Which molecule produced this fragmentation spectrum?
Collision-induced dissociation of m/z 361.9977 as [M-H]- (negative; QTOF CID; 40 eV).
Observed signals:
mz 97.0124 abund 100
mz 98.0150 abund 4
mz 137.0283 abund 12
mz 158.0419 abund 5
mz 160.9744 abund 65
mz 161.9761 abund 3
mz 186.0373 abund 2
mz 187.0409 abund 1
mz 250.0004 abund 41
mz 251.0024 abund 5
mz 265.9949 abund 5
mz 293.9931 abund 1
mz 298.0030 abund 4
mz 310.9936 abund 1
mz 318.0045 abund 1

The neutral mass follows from [M-H]- as 361.9977 + 1.0073 = 363.0050 Da.
Formula: C13H11F2NO5S2, +0.8 ppm, RDBE 8 (one of 137 candidates at 10 ppm).
Interpretation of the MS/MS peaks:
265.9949 C11H8NO3S2-, loss of C2H2F2O2
250.0004 C11H8NO2S2-, loss of C2H2F2O3
158.0419 C7H6F2NO-, loss of C6H4O4S2
Note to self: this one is Cc1ccc(S(=O)(=O)Nc2ccc(OC(F)F)c(C(=O)O)c2)s1, C13H11F2NO5S2.
